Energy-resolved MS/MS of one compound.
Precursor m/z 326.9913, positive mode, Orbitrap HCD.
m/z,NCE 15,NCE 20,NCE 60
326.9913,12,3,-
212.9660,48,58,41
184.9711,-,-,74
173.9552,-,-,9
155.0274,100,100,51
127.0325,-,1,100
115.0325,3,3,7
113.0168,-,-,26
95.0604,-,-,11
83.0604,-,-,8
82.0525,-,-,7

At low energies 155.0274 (C6H7N2OS+) dominates the spectrum; 127.0325 (C5H7N2S+) does so at high energies.
Adduct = [M+H]+
Formula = C11H11BrN4OS
Smiles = Cn1ccnc1SCC(=O)Nc1ccc(Br)cn1
